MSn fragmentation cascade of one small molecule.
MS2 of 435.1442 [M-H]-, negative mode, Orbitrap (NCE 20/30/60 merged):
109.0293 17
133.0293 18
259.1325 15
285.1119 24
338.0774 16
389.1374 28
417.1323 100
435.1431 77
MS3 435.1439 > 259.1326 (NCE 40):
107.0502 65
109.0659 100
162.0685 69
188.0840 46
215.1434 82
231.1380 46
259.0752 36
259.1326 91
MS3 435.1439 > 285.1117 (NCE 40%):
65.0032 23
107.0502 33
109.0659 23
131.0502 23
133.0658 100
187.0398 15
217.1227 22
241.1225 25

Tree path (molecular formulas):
C25H23O7- -(C9H4O4)-> C16H19O3-
C25H23O7- -(C8H6O3)-> C17H17O4-
Formula	C25H24O7
Np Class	Shikimates and Phenylpropanoids / Isoflavonoids / Coumaronochromones
Smiles	C12(O)C(=O)c3c(O)c4c(c(CC=C(C)C)c3OC1Oc1cc(O)ccc12)OC(C)(C)C=C4
Name	Erysenegalensein J
